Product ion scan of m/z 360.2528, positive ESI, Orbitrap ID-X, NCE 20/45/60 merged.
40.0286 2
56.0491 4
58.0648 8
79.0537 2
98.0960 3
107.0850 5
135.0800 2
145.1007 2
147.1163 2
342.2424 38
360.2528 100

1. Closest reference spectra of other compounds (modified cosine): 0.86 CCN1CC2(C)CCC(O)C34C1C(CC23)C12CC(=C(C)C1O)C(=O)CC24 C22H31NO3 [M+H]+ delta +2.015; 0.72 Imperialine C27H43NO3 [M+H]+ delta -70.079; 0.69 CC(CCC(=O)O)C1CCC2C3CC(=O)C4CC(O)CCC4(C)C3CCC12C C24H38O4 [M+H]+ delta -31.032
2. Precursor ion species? [M+H]+
3. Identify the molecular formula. C22H33NO3
4. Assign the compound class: Prenol lipids
5. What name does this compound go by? 12-epi-Napelline
6. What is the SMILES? C=C1C2CC3(C1O)C1CC4C5(C)CCC(O)C4(C1N(CC)C5)C3CC2O
